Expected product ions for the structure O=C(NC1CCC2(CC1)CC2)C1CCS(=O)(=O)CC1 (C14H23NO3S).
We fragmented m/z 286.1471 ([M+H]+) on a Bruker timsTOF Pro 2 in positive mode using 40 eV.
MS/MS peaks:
# s (>30%)
67.0544 / 109.1015 / 133.0321
# m (5-30%)
65.0386 / 69.0699 / 79.0544 / 81.0699 / 107.0857 / 126.1283 / 161.0272
CCS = 163.9
